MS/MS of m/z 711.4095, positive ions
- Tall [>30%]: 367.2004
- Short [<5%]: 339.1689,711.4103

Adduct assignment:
[2M+Na]+
Which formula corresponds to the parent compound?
C20H28N2O3
Structure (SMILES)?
COC(=O)N1CCCN(C(=O)C2(c3cc(C)cc(C)c3)CCC2)CC1
Which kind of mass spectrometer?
Bruker timsTOF Pro 2
Energy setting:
20/40/60 eV combined
CCS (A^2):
257.4
